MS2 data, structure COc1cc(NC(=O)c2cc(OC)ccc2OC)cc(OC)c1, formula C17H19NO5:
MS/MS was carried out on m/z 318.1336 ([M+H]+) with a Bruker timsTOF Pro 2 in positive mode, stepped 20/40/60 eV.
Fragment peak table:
165.055:100[C9H9O3+] 122.037:15[C7H6O2+] 77.039:14[C6H5+] 318.134:11[C17H20NO5+] 150.032:8 107.049:8[C7H7O+] 107.013:7 92.026:6[C6H4O+] 109.065:4[C7H9O+] 79.018:3 94.041:3[C6H6O+]
CCS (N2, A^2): 176.6
